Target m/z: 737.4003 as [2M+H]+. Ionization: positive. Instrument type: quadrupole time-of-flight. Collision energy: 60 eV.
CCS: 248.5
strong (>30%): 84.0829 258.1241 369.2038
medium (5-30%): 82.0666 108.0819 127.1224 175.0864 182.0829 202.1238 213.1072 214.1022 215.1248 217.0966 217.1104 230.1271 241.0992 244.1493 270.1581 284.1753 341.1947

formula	C19H24N6O2
name	5-methyl-N-(2-oxo-2,3,4,5-tetrahydro-1H-1-benzazepin-7-yl)-1-(piperidin-4-yl)-1H-1,2,3-triazole-4-carboxamide
smiles	C1(=O)CCCc2cc(NC(=O)c3nnn(C4CCNCC4)c3C)ccc2N1
